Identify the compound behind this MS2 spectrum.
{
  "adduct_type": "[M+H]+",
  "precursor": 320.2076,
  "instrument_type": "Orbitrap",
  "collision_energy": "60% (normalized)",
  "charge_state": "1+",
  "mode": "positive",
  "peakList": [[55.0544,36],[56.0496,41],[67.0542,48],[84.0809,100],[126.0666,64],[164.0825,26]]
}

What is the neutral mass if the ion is [M+H]+? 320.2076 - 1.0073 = 319.2003 Da.
Only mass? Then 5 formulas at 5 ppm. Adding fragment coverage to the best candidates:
C16H33NOS2 -0.1 ppm, 71%
C11H26ClN9 +1.1 ppm, 80%
C16H25N5O2 -1.6 ppm, 100%
C11H25F4N5O +2.5 ppm, 0%
C15H29NO6 +2.6 ppm, 71%
The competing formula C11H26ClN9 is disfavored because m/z 126.0666, explained by C16H25N5O2 as C5H8N3O+, is not a subformula ion of it.
Most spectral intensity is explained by C16H25N5O2; it sits at -1.6 ppm with RDBE 7.
Fragment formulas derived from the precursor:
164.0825 C8H10N3O+, loss of C8H16N2O
126.0666 C5H8N3O+, loss of C11H18N2O
84.0809 C5H10N+, loss of C11H16N4O2; tetrahydropyridinium (piperidine type)
67.0542 C5H7+, loss of C11H19N5O2
56.0496 C3H6N+, loss of C13H20N4O2
55.0544 C4H7+, loss of C12H19N5O2
Here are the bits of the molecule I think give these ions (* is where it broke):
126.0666 *Nc1nccnc1OC
84.0809 *NC1CCCC1
67.0542 *C1CCCC1
55.0544 *CCCC*
Identified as N-CYCLOPENTYL-4-[(3-METHOXYPYRAZIN-2-YL)AMINO]PIPERIDINE-1-CARBOXAMIDE (C16H25N5O2); SMILES: COc1nccnc1NC1CCN(C(=O)NC2CCCC2)CC1
